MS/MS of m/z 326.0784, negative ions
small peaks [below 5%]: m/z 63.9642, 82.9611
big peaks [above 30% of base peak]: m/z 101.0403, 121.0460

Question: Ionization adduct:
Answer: [M-H]-
Question: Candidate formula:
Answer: C14H15F2N3O2S
Question: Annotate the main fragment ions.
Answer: 121.0460 C8H6F-
Question: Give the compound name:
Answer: 3-cyclopropyl-5-({[4-(difluoromethyl)phenyl]methanesulfonyl}methyl)-1H-1,2,4-triazole
Question: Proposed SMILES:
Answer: O=S(=O)(Cc1ccc(C(F)F)cc1)Cc1nc(C2CC2)n[nH]1
Question: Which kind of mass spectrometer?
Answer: Bruker timsTOF Pro 2
Question: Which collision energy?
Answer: 60 eV
Question: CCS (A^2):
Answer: 174.1
